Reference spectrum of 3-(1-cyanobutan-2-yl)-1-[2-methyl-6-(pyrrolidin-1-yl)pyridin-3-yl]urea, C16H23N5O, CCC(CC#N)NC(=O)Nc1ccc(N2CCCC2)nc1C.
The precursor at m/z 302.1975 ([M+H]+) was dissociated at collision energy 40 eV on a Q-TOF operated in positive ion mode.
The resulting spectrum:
mz = [162.067, 176.118, 178.134, 202.098, 204.113];
int = [25.8, 2.5, 5.1, 24.9, 100.0];
assignment = ["C8H8N3O+", "C10H14N3+", "C10H16N3+", "C11H12N3O+", "C11H14N3O+"]
